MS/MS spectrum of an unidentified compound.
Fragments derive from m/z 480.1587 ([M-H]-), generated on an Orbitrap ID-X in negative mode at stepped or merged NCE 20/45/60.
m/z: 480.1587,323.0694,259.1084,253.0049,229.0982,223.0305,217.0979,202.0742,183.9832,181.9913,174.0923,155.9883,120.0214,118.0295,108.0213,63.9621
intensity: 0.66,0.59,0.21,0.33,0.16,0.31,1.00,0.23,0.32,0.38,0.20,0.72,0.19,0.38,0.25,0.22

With [M-H]- as the ion type, we get M = 480.1587 + 1.0073 = 481.1660.
Within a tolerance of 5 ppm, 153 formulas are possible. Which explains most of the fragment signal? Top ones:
C19H28N7O4PS -0.3 ppm, 100%
C20H28ClN7O3S -0.6 ppm, 100%
C25H27N3O5S -2.4 ppm, 100%
Candidate C25H27N3O5S preferred (-2.4 ppm, RDBE 14); candidates such as C19H28N7O4PS achieve the same coverage only with more heteroatom kinds.
Given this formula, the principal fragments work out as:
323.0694 C14H15N2O5S-, loss of C11H11N
259.1084 C14H15N2O3-, loss of C11H11NO2S
229.0982 C13H13N2O2-, loss of C12H13NO3S
217.0979 C12H13N2O2-, loss of C13H13NO3S
181.9913 C7H4NO3S-, loss of C18H22N2O2
174.0923 C11H12NO-, loss of C14H14N2O4S
63.9621 O2S-, loss of C25H26N3O3
Product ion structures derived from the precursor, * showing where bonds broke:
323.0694 *S(=O)(=O)c1cc(-c2c(CC)noc2NC(C)=O)ccc1OC
259.1084 *c1cc(-c2c(CC)noc2NC(C)=O)ccc1OC
229.0982 *c1ccc(-c2c(CC)noc2NC(C)=O)cc1*
217.0979 *Nc1onc(CC)c1-c1ccc(OC)c(*)c1
We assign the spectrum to N-(3-ETHYL-4-{4-METHOXY-3-[(4-PHENYL-1,2,3,6-TETRAHYDROPYRIDIN-1-YL)SULFONYL]PHENYL}-1,2-OXAZOL-5-YL)ACETAMIDE, formula C25H27N3O5S, SMILES CCc1noc(NC(C)=O)c1-c1ccc(OC)c(S(=O)(=O)N2CC=C(c3ccccc3)CC2)c1.
